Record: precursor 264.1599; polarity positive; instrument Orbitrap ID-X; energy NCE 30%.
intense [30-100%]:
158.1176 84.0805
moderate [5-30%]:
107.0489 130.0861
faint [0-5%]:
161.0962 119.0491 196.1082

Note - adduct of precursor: [M+H]+. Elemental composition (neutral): C15H21NO3. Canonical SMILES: CCOC(=O)CN1Cc2ccccc2OC(C)(C)C1.
